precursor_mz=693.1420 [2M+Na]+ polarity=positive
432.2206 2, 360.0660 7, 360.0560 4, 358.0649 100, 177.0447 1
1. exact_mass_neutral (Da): 335.0762
2. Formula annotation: C15H17N3O2S2
3. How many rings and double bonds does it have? 9
4. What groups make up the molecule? amide; thioether; pyridine; thiophene
5. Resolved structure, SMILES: CSCc1ccnc(NC(=O)C(C)NC(=O)c2cccs2)c1
6. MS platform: Bruker timsTOF Pro 2
7. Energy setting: 40 eV
8. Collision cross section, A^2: 248.1
